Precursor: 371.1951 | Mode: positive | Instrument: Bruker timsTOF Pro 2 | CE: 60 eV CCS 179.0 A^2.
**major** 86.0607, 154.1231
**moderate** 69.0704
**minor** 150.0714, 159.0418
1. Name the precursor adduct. [M+H]+
2. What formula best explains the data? C19H25F3N2O2
3. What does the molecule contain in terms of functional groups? amide; tertiary amine; benzene ring; morpholine; trifluoromethyl
4. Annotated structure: CN(Cc1ccccc1C(F)(F)F)C(=O)C1COCCN1CC1CCC1
